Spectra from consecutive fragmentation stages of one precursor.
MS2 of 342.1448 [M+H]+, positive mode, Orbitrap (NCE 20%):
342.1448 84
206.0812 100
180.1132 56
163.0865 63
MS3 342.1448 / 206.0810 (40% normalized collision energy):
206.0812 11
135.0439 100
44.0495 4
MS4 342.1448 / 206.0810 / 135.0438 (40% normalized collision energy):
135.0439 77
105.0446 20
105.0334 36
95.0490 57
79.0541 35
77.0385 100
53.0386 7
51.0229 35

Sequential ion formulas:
C18H20N3O4+, minus C7H8N2O gives C11H12NO3+, minus C3H5NO gives C8H7O2+
Which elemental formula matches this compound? C18H19N3O4. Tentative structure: O=C(Cc1ccc2c(c1)OCO2)NCCn1nc2c(cc1=O)CCC2.
